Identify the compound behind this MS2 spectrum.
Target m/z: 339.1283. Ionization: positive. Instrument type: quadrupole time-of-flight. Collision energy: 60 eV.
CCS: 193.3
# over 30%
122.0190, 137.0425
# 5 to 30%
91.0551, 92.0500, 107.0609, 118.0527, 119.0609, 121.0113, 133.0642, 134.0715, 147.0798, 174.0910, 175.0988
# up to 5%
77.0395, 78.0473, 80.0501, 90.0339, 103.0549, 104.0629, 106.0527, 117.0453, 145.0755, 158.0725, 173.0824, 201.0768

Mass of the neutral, [M+H]+ basis: 339.1283 - 1.0073 = 338.1210 Da
Of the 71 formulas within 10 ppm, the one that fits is C18H18N4OS (+2.6 ppm, RDBE 12).
Assigned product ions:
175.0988 C9H11N4+, loss of C9H8OS
137.0425 C8H9S+, loss of C10H10N4O
122.0190 C7H6S+, loss of C11H13N4O
121.0113 C7H5S+, loss of C11H14N4O
92.0500 C6H6N+, loss of C12H13N3OS
Fragment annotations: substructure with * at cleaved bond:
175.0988 *Nc1cccc(-c2n[nH]c(C)n2)c1
137.0425 *Cc1ccc(SC)cc1
122.0190 *c1ccc(SC)cc1
121.0113 *c1ccc(SC)cc1
The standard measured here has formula C18H18N4OS and structure CSc1ccc(CC(=O)Nc2cccc(-c3n[nH]c(C)n3)c2)cc1.
